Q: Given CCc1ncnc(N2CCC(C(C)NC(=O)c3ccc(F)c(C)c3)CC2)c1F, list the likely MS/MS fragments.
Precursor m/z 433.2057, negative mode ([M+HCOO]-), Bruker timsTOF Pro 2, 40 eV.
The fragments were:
109.046 (3), 140.063 (56), 152.051 (88), 178.067 (2), 208.125 (15), 234.142 (100), 246.129 (5), 387.200 (28)
Collision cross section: 212.2
